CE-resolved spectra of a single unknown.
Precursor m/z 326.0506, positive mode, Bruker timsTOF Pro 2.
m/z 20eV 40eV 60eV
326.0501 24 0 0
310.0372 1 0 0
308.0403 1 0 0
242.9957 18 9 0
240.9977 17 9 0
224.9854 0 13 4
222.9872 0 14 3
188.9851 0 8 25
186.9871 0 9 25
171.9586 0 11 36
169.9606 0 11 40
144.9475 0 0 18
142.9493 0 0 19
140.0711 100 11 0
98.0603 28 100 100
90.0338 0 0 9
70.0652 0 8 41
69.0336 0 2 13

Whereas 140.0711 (C7H10NO2+) is the most intense fragment under gentle conditions, 98.0603 (C5H8NO+) prevails under harsh ones.
ADDUCT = [M+H]+
FORMULA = C13H16BrN3O2
SMILES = Cc1nc(NC(=O)CCN2CCCC2=O)ccc1Br
